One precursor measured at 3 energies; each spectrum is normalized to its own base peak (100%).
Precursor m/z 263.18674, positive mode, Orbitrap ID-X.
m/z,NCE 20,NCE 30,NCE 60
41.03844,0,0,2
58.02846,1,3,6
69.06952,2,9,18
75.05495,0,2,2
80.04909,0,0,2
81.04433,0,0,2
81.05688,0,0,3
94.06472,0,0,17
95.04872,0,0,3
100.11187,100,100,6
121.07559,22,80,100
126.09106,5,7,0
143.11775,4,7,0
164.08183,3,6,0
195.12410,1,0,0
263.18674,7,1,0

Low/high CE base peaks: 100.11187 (C6H14N+) / 121.07559 (C7H9N2+).
1. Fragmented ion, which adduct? [M+H]+
2. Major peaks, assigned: 121.07559 C7H9N2+, 100.11187 C6H14N+, 94.06472 C6H8N+, 69.06952 C5H9+
3. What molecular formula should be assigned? C14H22N4O
4. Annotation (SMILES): CN(C(=O)NC1CCc2cn[nH]c2C1)C1CCCC1
